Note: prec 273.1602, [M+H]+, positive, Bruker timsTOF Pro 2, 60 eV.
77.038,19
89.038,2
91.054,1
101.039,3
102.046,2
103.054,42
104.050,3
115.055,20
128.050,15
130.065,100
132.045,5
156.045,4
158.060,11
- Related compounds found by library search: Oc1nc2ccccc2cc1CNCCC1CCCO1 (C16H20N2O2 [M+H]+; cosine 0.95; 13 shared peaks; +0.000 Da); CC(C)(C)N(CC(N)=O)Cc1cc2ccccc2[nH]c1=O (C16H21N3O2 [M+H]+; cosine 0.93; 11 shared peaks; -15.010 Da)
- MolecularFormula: C16H20N2O2
- SMILES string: CC(NCc1cc2ccccc2nc1O)C1CCCO1
